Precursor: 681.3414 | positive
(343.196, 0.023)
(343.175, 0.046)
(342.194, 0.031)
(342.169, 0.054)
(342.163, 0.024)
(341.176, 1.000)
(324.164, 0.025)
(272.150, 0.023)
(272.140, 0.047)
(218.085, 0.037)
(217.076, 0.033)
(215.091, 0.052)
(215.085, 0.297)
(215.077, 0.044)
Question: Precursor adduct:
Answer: [2M+H]+
Question: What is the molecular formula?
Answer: C14H24N6O2S
Question: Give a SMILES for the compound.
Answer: Cc1nn(CC(C)C)c(C)c1S(=O)(=O)NC(C)Cn1cncn1
Question: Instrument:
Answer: Bruker timsTOF Pro 2
Question: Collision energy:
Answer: 40 eV
Question: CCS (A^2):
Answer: 259.2
